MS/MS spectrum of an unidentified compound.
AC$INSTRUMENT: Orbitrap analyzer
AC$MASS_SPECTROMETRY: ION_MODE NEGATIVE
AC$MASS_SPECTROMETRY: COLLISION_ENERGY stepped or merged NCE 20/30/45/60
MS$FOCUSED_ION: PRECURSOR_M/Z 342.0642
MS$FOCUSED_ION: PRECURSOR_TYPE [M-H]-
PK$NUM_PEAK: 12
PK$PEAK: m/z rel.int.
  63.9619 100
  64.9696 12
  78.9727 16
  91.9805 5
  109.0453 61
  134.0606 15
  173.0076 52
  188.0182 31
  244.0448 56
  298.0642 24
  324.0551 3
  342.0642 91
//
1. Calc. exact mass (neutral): 343.0712
2. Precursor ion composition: C15H17FNO3S2-
3. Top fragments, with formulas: 244.0448 C10H11FNO3S-; 188.0182 C7H7FNO2S-; 173.0076 C7H6FO2S-; 109.0453 C7H6F-; 78.9727 HNO2S-; 63.9619 O2S-
4. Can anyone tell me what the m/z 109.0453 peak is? C7H6F-
5. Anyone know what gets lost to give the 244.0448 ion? C5H6S
6. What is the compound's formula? C15H18FNO3S2
7. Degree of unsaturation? 7
8. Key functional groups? alcohol, sulfonamide, benzene ring, thiophene, aryl fluoride
9. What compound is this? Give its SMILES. C(NS(=O)(=O)Cc1cccc(F)c1)C(C)(O)Cc1ccsc1
10. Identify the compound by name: 1-(3-fluorophenyl)-N-{2-hydroxy-2-[(thiophen-3-yl)methyl]propyl}methanesulfonamide
